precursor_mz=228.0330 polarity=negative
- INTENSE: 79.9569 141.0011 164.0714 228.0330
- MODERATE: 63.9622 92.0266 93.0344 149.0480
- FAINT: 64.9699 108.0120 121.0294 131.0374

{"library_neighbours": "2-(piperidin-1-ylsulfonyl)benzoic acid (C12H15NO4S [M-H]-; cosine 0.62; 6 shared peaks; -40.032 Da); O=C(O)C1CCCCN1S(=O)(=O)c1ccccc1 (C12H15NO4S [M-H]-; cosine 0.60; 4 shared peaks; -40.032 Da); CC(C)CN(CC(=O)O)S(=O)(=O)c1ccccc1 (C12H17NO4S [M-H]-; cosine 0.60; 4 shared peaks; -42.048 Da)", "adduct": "[M-H]-", "candidate_formulas": "C10H4FN5O (+1.3 ppm), C9H11NO4S (-2.6 ppm), C7H5F2N5O2 (-3.7 ppm); 7 CHNOPSFCl formulas within 5 ppm", "formula": "C9H11NO4S", "fragments": "141.0011 C6H5O2S-; 93.0344 C6H5O-; 92.0266 C6H4O-; 79.9569 O3S-; 63.9622 O2S-", "smiles": "CN(C)S(=O)(=O)c1ccccc1C(=O)O", "instrument": "Orbitrap ID-X, MSn scans merged into one pseudo-MS2", "collision_energy": "merged NCE 20/40/45/60"}
